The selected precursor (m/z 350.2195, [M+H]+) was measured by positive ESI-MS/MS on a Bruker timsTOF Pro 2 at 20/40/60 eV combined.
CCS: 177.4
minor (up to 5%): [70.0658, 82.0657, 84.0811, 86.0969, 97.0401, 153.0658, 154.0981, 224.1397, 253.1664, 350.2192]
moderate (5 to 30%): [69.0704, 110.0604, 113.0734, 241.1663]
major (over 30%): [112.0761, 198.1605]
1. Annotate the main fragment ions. 198.1605 C10H20N3O+; 112.0761 C6H10NO+; 110.0604 C6H8NO+
2. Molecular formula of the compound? C17H27N5O3
3. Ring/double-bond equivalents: 7
4. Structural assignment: CCc1ncc(CNC(=O)N2CCN(C(=O)N3CCCCC3)CC2)o1
5. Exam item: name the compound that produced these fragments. N-[(2-ethyl-1,3-oxazol-5-yl)methyl]-4-(piperidine-1-carbonyl)piperazine-1-carboxamide
